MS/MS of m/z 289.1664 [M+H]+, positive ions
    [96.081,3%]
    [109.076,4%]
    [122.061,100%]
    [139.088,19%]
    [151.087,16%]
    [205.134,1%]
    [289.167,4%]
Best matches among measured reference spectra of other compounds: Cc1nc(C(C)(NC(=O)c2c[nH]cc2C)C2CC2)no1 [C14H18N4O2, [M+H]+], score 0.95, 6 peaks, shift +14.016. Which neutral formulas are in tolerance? C10H23F3N4S (-1.5 ppm), C15H20N4O2 (+1.7 ppm), C15H28OS2 (+3.4 ppm), C8H17FN10O (+7.1 ppm); 15 CHNOPSFCl formulas within 10 ppm. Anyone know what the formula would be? C15H20N4O2. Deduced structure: CCc1[nH]ccc1C(=O)NC(C)(c1noc(C)n1)C1CC1. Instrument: Bruker timsTOF Pro 2. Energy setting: 20 eV. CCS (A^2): 167.8.
